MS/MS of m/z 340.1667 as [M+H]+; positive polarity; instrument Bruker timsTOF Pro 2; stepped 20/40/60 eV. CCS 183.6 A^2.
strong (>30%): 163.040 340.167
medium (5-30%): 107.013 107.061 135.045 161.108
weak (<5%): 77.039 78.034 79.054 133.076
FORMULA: C19H21N3O3
NAME: N-[1-(pyridin-2-yl)piperidin-4-yl]-2,3-dihydro-1,4-benzodioxine-6-carboxamide
SMILES: O=C(NC1CCN(c2ccccn2)CC1)c1ccc2c(c1)OCCO2
